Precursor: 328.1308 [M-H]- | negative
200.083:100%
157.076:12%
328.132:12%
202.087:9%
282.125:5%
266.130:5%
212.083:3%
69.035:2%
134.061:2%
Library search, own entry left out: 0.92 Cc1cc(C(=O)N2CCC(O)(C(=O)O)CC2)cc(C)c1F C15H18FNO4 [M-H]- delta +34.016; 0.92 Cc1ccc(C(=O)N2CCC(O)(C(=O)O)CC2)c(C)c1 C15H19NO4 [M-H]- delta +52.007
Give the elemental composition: C17H19N3O4
Give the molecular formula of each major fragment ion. 282.125 C16H16N3O2-, 266.130 C16H16N3O-, 202.087 C12H12NO2-, 200.083 C11H10N3O-, 157.076 C10H9N2-
Deduced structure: O=C(c1ccc(Cn2cccn2)cc1)N1CCC(O)(C(=O)O)CC1
Instrument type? Bruker timsTOF Pro 2
Energy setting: 40 eV
CCS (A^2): 189.2
